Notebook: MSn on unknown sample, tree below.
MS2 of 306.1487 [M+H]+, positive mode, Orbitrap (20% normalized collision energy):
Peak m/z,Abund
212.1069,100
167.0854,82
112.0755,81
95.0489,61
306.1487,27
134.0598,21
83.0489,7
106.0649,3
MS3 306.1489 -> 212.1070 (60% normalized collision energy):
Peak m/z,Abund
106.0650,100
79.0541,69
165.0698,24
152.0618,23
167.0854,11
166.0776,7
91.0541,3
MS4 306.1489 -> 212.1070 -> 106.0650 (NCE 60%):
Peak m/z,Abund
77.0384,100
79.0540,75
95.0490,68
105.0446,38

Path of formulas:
C20H20NO2+ -(C6H6O)-> C14H14NO+ -(C7H6O)-> C7H8N+
{"formula": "C20H19NO2", "smiles": "O=C(NCCc1ccoc1)C(c1ccccc1)c1ccccc1"}
